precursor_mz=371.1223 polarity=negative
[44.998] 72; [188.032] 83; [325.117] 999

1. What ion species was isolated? [M+HCOO]-
2. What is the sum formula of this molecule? C16H17F3N2O2
3. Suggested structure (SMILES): Cn1cccc1C(O)CCNC(=O)c1cccc(C(F)(F)F)c1
4. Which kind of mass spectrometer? Orbitrap ID-X
5. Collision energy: 20% (normalized)
